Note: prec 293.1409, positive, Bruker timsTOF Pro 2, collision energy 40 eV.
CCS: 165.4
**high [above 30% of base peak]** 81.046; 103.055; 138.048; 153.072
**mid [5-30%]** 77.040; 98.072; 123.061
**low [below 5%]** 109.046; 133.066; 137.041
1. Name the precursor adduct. [M+H]+
2. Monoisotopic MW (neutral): 292.1336
3. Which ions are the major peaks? 153.072 C9H10FO+; 123.061 C8H8F+; 98.072 C4H8N3+
4. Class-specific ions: 109.046 = fluorobenzyl
5. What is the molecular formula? C14H17FN4O2
6. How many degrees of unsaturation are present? 8
7. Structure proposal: COc1ccc(F)cc1C(C)NC(=O)NCc1cc[nH]n1
